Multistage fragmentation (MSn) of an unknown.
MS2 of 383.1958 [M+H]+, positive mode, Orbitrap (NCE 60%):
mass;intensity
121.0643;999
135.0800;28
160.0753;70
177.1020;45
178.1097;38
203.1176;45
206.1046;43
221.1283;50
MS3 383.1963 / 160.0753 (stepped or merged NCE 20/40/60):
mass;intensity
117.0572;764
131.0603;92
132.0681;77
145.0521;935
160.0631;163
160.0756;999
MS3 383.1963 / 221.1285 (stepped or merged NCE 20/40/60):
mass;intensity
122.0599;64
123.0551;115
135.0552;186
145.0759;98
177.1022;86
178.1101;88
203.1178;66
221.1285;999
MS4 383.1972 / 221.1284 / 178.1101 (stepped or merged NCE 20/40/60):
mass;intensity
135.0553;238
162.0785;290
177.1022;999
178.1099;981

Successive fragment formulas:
C22H27N2O4+, minus C12H17NO3 gives C10H10NO+
C22H27N2O4+, minus C10H10O2 gives C12H17N2O2+, minus C2H3O gives C10H14N2O+
FORMULA	C22H26N2O4
SMILES	COc1ccc(CCC(=O)Nc2ccc(OC)c(N3CCCCC3=O)c2)cc1
